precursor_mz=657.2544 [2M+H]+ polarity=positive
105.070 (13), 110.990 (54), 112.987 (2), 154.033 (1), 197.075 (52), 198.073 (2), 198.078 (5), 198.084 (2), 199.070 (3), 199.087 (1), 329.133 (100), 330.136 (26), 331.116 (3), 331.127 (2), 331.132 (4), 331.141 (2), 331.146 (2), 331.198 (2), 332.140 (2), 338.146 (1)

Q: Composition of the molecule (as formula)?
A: C18H20N2O2S
Q: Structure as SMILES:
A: C1CN(C(=O)c2ccsc2)CCN1C(=O)Cc1cccc(C)c1
Q: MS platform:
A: Bruker timsTOF Pro 2
Q: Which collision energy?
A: 20/40/60 eV combined
